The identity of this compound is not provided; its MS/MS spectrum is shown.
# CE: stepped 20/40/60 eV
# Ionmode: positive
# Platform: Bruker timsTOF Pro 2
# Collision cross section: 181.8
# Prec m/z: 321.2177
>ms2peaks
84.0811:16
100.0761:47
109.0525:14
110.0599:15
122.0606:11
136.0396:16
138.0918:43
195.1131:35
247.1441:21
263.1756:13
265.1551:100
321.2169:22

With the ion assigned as [M+H]+, the free molecule has mass 321.2177 - 1.0073 = 320.2104.
Neutral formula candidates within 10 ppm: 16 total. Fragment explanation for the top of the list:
C11H28N8OS -0.8 ppm, 97%
C18H28N2O3 +1.3 ppm, 100%
C12H29N6O2P +4.6 ppm, 81%
Top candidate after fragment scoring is C18H28N2O3 at +1.3 ppm with RDBE 6.
The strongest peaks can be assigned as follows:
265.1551 C14H21N2O3+, loss of C4H8
247.1441 C14H19N2O2+, loss of C4H10O
195.1131 C10H15N2O2+, loss of C8H14O
138.0918 C8H12NO+, loss of C10H17NO2
136.0396 C7H6NO2+, loss of C11H23NO
100.0761 C5H10NO+, loss of C13H19NO2
84.0811 C5H10N+, loss of C13H19NO3
The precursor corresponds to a C18H28N2O3 species with structure CCOc1ccccc1NC(=O)CNC1CC(C)(C)OC1(C)C.
